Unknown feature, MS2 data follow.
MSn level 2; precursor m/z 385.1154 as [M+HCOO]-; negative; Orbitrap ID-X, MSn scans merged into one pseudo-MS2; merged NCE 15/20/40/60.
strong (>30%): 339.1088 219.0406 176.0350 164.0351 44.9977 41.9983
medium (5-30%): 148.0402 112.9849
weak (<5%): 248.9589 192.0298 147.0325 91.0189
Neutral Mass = 340.1172
Precursor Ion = C18H17N4O6-
Fragments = 339.1088 C17H15N4O4-, 176.0350 C9H6NO3-, 41.9983 CNO-
Neutral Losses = CH2O2 (formic acid from the adduct) to 339.1088
Diagnostic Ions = 41.9983 = cyanate
Formula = C17H16N4O4
Smiles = CCn1cccc1-c1noc(CNC(=O)c2ccc3c(c2)OCO3)n1
